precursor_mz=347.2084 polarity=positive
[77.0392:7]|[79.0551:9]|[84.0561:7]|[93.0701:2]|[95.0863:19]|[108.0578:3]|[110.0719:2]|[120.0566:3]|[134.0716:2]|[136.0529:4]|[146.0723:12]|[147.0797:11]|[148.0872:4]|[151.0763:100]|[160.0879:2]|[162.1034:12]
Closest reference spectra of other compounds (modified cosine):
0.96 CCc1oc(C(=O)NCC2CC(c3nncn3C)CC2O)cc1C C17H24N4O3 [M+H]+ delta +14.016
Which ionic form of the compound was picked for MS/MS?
[M+H]+
Determine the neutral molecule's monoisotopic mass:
346.2005
Formula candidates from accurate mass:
C18H26N4O3 (+1.8 ppm), C13H24F2N8O (-8.6 ppm), C18H31FO3S (+9.6 ppm); 28 CHNOPSFCl formulas within 10 ppm
Deduce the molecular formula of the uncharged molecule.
C18H26N4O3
Any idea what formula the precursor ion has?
C18H27N4O3+
Mass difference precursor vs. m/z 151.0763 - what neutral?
C9H16N4O
What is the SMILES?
CCc1cc(C(=O)NCC2CC(c3nncn3C)CC2O)oc1CC
MS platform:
Bruker timsTOF Pro 2
CE:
60 eV
CCS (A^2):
190.5
